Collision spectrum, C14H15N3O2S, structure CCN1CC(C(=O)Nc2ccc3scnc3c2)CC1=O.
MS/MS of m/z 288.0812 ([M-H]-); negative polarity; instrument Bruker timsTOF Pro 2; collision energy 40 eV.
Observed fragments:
strong (>30%): 149.018
medium (5-30%): 203.029 231.024 148.010 126.056 288.081 98.062 174.998
weak (<5%): 117.046 230.016 115.030
Collision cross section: 172.0
